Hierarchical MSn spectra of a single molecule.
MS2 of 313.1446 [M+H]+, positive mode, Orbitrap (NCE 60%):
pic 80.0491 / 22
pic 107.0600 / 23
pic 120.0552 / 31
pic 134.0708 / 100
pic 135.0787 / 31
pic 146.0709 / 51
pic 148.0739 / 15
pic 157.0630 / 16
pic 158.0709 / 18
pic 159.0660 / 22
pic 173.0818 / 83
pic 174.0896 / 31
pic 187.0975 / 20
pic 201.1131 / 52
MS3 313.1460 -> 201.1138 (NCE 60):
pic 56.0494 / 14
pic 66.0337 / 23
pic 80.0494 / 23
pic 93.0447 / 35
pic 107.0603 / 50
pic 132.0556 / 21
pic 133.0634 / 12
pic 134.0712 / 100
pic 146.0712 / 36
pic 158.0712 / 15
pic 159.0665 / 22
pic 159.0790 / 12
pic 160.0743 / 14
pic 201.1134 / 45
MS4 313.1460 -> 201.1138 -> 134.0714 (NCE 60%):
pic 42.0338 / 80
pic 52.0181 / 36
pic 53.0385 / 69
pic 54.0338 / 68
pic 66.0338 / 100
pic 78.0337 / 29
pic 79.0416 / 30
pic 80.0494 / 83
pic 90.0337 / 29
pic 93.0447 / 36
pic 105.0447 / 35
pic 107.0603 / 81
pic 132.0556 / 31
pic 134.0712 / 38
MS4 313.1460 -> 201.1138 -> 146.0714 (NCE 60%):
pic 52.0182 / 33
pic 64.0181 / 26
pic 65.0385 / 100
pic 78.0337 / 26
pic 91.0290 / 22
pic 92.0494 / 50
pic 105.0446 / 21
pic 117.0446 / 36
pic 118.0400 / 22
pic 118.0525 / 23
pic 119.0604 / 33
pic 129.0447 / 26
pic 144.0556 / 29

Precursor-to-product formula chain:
C17H18FN4O+ -(C6H5FO)-> C11H13N4+ -(C3H5N)-> C8H8N3+
Predicted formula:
C17H17FN4O
Structure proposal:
Fc1ccc(OCCNc2nccn3nc(C4CC4)cc23)cc1
